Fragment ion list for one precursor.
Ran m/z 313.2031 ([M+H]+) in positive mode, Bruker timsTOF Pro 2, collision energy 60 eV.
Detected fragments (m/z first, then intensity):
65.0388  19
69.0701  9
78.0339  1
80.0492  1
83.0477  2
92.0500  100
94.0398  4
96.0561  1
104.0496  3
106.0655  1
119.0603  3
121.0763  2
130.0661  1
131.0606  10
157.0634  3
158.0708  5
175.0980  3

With [M+H]+ as the ion type, we get M = 313.2031 - 1.0073 = 312.1958.
Accurate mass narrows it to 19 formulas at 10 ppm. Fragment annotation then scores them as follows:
C15H25FN4O2 -1.1 ppm, 88%
C18H24N4O +2.6 ppm, 100%
C16H29N2O2P -2.7 ppm, 89%
C11H21FN10 +7.5 ppm, 97%
The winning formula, C18H24N4O, shows a +2.6 ppm deviation and RDBE 9.
Annotated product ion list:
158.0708 C9H8N3+, loss of C9H17NO
94.0398 C4H4N3+, loss of C14H21NO
92.0500 C6H6N+, loss of C12H19N3O
69.0701 C5H9+, loss of C13H16N4O
65.0388 C5H5+, loss of C13H20N4O
Compound: CC1(C)CCCC(C(=O)Nc2cnn(Cc3ccccn3)c2)C1; Formula: C18H24N4O
The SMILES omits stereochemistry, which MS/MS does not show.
